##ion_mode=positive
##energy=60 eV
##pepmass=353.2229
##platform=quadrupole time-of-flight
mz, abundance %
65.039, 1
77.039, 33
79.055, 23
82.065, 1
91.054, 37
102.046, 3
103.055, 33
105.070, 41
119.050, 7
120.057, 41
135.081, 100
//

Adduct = [M+H]+
Formula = C22H28N2O2
Smiles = COc1cc(CN2CCC(NC(=O)c3ccccc3C)CC2)ccc1C
